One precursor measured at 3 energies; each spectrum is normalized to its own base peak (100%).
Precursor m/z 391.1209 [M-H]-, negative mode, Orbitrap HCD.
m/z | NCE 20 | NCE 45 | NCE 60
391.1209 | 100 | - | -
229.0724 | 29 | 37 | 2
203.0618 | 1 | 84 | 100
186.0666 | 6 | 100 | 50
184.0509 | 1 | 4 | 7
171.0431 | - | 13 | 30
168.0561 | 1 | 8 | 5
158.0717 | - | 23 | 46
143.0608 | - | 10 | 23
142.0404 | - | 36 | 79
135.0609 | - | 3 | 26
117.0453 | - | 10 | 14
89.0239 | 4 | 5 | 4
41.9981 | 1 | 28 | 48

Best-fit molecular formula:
C21H17FN4O3
Propose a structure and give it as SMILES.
CC1(c2cccc(-c3noc(C4CC4c4ccc(F)cc4)n3)c2)NC(=O)NC1=O
Name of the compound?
5-(3-{5-[2-(4-fluorophenyl)cyclopropyl]-1,2,4-oxadiazol-3-yl}phenyl)-5-methylimidazolidine-2,4-dione
